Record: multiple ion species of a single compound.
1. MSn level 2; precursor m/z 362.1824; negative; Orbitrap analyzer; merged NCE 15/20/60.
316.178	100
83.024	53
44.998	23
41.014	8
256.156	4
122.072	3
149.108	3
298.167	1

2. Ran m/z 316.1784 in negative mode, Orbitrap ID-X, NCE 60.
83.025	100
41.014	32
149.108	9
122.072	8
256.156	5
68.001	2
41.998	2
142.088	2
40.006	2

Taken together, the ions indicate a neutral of 317.1842 from 362.1824 as [M+HCOO]-; 317.1857 from 316.1784 as [M-H]-.
1. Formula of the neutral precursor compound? C16H23N5O2
2. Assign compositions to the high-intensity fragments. from the [M+HCOO]- precursor, 316.178 C16H22N5O2-, 256.156 C14H18N5-, 122.072 C6H8N3-, 83.024 C3H3N2O-, 41.014 CHN2-
3. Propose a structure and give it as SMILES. Cc1nc(C(C)(C)NC(=O)c2cc(C3CCCCC3)[nH]n2)no1
